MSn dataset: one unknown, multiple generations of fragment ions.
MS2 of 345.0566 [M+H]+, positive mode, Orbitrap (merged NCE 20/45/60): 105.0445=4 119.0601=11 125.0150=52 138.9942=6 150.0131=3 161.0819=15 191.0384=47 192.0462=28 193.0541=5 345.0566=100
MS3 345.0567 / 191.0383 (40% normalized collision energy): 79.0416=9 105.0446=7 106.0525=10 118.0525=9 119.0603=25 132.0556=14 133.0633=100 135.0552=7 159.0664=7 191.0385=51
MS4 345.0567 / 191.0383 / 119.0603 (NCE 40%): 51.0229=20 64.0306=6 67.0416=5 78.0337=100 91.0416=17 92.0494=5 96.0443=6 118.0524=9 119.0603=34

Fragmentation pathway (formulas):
C16H14ClN4OS+, minus C8H7ClO gives C8H7N4S+
Q: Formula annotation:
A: C16H13ClN4OS
Q: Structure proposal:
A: Cn1c(SCC(=O)c2ccc(Cl)cc2)nnc1-c1cccnc1
Q: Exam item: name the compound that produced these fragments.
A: 1-(4-chlorophenyl)-2-{[4-methyl-5-(3-pyridinyl)-4H-1,2,4-triazol-3-yl]sulfanyl}ethanone
